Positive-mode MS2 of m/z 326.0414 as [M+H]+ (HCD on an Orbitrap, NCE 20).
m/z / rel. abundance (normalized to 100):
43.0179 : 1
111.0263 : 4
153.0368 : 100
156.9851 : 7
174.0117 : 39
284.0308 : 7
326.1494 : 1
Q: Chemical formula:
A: C15H13ClFNO2S
Q: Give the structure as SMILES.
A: c1(CCNC(=O)c2c(F)cccc2Cl)ccc(C(C)=O)s1
